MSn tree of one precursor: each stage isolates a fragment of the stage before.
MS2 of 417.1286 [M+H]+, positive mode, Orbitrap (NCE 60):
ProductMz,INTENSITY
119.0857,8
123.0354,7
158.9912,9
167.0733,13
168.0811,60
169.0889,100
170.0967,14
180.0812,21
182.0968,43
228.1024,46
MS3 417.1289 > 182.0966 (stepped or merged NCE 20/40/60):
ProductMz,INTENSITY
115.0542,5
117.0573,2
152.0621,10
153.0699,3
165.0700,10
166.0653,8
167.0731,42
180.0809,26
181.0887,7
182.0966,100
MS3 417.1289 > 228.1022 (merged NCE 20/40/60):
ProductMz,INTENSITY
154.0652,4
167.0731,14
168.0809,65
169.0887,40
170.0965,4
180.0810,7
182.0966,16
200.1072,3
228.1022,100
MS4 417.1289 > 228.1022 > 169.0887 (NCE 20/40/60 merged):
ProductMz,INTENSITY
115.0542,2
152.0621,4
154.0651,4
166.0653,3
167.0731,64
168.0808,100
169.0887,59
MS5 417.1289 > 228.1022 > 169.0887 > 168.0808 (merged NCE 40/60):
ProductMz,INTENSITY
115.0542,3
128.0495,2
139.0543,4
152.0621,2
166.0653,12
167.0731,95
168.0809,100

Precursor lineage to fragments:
C21H22FN2O4S+ -(C8H10FNO4S)-> C13H12N+
C21H22FN2O4S+ -(C7H8FNO2S)-> C14H14NO2+ -(C2H3O2)-> C12H11N+ -(H)-> C12H10N+
Proposed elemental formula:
C21H21FN2O4S
Compound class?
Carbazoles
Which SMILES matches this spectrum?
CN(C1CCc2c(c3ccccc3n2CC(=O)O)C1)S(=O)(=O)c1ccc(F)cc1
